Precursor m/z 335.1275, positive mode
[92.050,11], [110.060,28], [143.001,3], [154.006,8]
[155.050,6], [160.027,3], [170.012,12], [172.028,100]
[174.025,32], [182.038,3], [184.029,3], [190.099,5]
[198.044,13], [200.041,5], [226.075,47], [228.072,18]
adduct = [M+H]+
formula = C16H19ClN4O2
fragments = 226.075 C10H13ClN3O+; 198.044 C8H9ClN3O+; 172.028 C6H7ClN3O+; 170.012 C6H5ClN3O+; 110.060 C6H8NO+
smiles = Cc1cccc(OC2CCN(c3cnn(C)c(=O)c3Cl)CC2)n1
instrument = Bruker timsTOF Pro 2
collision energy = 40 eV
ccs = 178.4
